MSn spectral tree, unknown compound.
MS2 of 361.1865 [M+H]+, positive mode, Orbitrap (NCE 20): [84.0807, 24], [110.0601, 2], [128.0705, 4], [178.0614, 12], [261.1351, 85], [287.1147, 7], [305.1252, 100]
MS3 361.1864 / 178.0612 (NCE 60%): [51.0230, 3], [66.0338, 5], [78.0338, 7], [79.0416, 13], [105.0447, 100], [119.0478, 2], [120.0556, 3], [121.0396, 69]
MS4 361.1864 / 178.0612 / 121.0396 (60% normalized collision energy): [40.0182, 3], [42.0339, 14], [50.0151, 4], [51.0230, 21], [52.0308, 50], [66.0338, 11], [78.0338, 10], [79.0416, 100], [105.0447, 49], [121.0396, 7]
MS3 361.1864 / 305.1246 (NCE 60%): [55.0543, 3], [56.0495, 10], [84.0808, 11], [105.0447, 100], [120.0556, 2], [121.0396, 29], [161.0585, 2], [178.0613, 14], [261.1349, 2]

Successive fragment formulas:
C18H25N4O4+, minus C10H17NO2 gives C8H8N3O2+, minus C2H3NO gives C6H5N2O+
C18H25N4O4+, minus C4H8 gives C14H17N4O4+
Neutral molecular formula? C18H24N4O4. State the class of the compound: Piperidines / Piperidinecarboxylic acids and derivatives. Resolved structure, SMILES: CC(C)(C)OC(=O)N1CCC(OCc2nc(-c3ccncc3)no2)CC1.
